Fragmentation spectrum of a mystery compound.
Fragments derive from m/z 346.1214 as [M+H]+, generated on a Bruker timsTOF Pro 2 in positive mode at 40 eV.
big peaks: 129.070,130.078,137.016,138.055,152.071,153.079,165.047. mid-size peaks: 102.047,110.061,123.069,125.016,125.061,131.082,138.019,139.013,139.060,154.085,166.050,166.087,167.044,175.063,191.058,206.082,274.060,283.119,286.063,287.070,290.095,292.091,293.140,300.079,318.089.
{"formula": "C19H20ClNO3", "smiles": "COc1ccc(NC(=O)C2(c3cccc(Cl)c3)CCC2)cc1OC", "name": "1-(3-chlorophenyl)-N-(3,4-dimethoxyphenyl)cyclobutane-1-carboxamide"}
